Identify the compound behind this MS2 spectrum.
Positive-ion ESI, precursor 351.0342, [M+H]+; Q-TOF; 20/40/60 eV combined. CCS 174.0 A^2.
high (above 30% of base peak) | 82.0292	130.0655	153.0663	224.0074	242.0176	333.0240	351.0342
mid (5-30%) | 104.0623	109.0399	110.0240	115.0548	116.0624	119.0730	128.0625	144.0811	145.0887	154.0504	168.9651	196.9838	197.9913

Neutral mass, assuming [M+H]+: 351.0342 - 1.0073 = 350.0269 Da.
The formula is C15H15BrN2O3 (+0.9 ppm, RDBE 9).
Explaining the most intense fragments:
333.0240 C15H14BrN2O2+, loss of water (H2O)
242.0176 C10H13BrNO+, loss of C5H3NO2
224.0074 C10H11BrN+, loss of C5H5NO3
153.0663 C7H9N2O2+, loss of C8H7BrO
130.0655 C9H8N+, loss of C6H8BrNO3
128.0625 C10H8+, loss of C5H8BrN2O3
82.0292 C4H4NO+, loss of C11H12BrNO2
Fragment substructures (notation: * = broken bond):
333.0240 *CCN(CC(*)c1cccc(Br)c1)C(=O)Cc1ccon1
242.0176 *N1CCOC(c2cccc(Br)c2)C1
82.0292 *Cc1ccon1
Top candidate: 1-[2-(3-bromophenyl)morpholin-4-yl]-2-(1,2-oxazol-3-yl)ethan-1-one, C15H15BrN2O3, SMILES O=C(Cc1ccon1)N1CCOC(c2cccc(Br)c2)C1
